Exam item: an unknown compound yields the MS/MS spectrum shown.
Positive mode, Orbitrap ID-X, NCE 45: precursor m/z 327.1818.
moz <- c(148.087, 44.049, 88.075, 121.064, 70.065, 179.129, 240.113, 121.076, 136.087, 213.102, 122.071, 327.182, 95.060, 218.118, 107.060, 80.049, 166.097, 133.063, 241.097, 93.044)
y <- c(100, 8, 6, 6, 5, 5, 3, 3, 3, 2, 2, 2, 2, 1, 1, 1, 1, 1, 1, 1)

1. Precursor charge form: [M+H]+
2. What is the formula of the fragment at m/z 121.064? C8H9O+
3. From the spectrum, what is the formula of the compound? C18H22N4O2
4. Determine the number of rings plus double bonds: 10
5. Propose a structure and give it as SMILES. c1(N2CC(N(C)C(=O)Cc3cccc(OC)c3)C2)ccc(C)nn1
6. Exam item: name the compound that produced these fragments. 2-(3-methoxyphenyl)-N-methyl-N-[1-(6-methylpyridazin-3-yl)azetidin-3-yl]acetamide
